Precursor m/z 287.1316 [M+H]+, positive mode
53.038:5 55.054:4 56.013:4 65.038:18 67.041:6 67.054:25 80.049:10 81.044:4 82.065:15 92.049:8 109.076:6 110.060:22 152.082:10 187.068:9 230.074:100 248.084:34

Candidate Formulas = C12H16F2N4O2 (+0.7 ppm), C7H22N6O2S2 (-0.8 ppm), C14H20ClFN2O (-1.7 ppm), C12H24F2OS2 (+2.3 ppm), C15H18N4S (-3.1 ppm); 14 CHNOPSFCl formulas within 5 ppm
Formula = C12H16F2N4O2
Rdbe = 6
Smiles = O=C(NC1CC1)N1CCC(c2noc(C(F)F)n2)CC1
Instrument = Orbitrap ID-X
Collision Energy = merged NCE 20/30/60
